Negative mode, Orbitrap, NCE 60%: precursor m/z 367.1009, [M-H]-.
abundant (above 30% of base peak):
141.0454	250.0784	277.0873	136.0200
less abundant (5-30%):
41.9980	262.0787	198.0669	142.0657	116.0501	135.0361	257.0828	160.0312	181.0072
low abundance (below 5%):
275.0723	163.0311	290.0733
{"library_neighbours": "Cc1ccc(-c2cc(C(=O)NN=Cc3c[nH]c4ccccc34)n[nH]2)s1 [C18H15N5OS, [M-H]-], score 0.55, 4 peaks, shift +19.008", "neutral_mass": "368.1085", "formula": "C19H14F2N4O2", "precursor_ion": "C19H13F2N4O2-", "fragments": "141.0454 C9H5N2-; 136.0200 C7H3FNO-; 41.9980 CNO-", "diagnostic_ions": "41.9980 = cyanate", "groups": "amide, benzene ring, indole, aryl fluoride", "smiles": "Cc1nnc(-c2cc3ccccc3n2CC(=O)Nc2ccc(F)cc2F)o1"}
